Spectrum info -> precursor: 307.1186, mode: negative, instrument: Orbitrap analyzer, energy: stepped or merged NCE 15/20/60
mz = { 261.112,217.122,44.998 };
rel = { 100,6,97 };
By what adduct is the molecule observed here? [M+HCOO]-. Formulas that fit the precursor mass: C13H20F2OS (+0.4 ppm), C15H18O4 (-0.4 ppm), C8H18N6O2S (-3.0 ppm), C16H19FS (+4.8 ppm), C8H15F5N4 (-4.9 ppm); 9 CHNOPSFCl formulas within 5 ppm. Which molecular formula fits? C15H18O4. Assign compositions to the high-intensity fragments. 217.122 C14H17O2-; 44.998 CHO2-. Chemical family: Terpene lactones. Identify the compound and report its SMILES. C=C1C(=O)OC2CC3(C)C(O)C(=O)C=C(C)C3CC12. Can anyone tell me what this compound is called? 8-hydroxy-5,8a-dimethyl-3-methylidene-3a,4,4a,8,9,9a-hexahydrobenzo[f][1]benzofuran-2,7-dione. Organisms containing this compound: Helianthus grosseserratus.
